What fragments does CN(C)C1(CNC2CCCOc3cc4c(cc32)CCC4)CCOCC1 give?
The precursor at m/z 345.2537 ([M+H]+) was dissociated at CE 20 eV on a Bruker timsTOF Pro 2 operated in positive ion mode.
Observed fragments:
187.1127, 100 [C13H15O+]; 345.2539, 19 [C21H33N2O2+]; 159.1501, 8 [C8H19N2O+]; 142.1233, 7 [C8H16NO+]
CCS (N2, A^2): 183.7
